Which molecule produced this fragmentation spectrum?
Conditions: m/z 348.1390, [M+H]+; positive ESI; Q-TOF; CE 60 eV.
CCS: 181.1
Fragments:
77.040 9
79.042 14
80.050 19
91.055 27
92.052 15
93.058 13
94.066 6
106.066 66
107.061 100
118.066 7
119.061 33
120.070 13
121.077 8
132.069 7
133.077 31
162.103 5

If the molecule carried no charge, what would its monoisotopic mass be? 347.1304. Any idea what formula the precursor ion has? C17H22N3O3S+. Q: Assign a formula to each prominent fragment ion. 119.061 C7H7N2+; 107.061 C6H7N2+; 106.066 C7H8N+. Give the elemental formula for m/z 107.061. C6H7N2+. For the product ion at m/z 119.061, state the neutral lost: C10H15NO3S. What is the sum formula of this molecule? C17H21N3O3S. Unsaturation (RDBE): 9. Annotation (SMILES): COc1ccc(C)cc1S(=O)(=O)N1CCNCC1c1cccnc1.
